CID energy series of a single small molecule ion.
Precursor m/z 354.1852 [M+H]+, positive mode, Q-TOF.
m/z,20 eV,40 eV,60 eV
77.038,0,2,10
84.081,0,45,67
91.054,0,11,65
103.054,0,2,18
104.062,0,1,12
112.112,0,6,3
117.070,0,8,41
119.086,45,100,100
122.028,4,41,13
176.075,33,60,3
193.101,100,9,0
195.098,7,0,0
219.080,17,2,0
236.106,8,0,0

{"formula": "C17H27N3O3S", "smiles": "CCS(=O)(=O)N1CCC(NC(=O)NC(C)c2ccccc2C)CC1"}
